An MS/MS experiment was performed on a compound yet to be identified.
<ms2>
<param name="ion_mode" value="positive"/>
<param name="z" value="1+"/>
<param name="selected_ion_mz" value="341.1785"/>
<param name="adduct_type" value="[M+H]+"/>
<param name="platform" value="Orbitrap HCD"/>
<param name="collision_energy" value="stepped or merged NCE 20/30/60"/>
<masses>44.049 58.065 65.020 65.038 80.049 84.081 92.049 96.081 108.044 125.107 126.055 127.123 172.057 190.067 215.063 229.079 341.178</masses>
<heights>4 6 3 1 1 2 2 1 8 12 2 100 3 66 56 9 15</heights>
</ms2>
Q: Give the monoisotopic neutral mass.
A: 340.1711
Q: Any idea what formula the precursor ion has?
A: C16H23F2N4O2+
Q: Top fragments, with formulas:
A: 229.079 C10H11F2N2O2+, 215.063 C9H9F2N2O2+, 172.057 C8H8F2NO+, 127.123 C7H15N2+, 125.107 C7H13N2+, 108.044 C6H6NO+, 58.065 C3H8N+, 44.049 C2H6N+
Q: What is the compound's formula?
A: C16H22F2N4O2
Q: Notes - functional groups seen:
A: tertiary amine; urea; pyridine; pyrrolidine
Q: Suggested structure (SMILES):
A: CN1CC2CN(C(=O)NCc3cc(OCC(F)F)ccn3)CC2C1
